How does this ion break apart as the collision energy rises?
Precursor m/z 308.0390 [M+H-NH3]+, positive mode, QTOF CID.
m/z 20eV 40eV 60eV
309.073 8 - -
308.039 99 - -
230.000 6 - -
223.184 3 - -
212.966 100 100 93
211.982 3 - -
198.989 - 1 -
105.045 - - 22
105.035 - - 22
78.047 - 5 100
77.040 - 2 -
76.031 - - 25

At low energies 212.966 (C7H6BrN2O+) dominates the spectrum; 78.047 (C6H6+) does so at high energies.
What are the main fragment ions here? 212.966 C7H6BrN2O+, 105.045 C6H5N2+, 105.035 C7H5O+, 78.047 C6H6+, 76.031 C6H4+. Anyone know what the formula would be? C13H17BrN4O. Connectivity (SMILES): NC1CC12CC(NC(=O)c1nn3c(c1Br)CCC3)C2.
